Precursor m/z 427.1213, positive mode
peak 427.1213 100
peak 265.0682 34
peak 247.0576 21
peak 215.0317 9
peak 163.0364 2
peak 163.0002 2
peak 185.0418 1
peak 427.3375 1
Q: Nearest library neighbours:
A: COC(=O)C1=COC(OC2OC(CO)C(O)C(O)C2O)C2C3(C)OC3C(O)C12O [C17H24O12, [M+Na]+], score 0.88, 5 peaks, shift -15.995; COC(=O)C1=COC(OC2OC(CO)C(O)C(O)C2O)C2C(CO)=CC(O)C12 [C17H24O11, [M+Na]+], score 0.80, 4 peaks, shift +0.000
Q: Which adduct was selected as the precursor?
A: [M+Na]+
Q: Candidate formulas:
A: C17H24O11 (+0.5 ppm), C16H28ClF2O5P (-2.5 ppm), C19H24N4O2S2 (-4.9 ppm); 81 CHNOPSFCl formulas within 5 ppm
Q: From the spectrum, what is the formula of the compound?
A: C17H24O11
Q: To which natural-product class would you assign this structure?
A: Terpenoids; Monoterpenoids; Iridoids monoterpenoids
Q: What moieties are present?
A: ester; ketone; alcohol; methoxy; glycoside
Q: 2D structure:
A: COC(=O)C1=COC(OC2OC(CO)C(O)C(O)C2O)C2C(C)CC(=O)C12O
Q: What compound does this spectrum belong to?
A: Hastatoside
Q: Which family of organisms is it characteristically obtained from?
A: Verbenaceae
Q: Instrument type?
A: Orbitrap ID-X, MSn scans merged into one pseudo-MS2
Q: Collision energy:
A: merged NCE 20/40/45/60
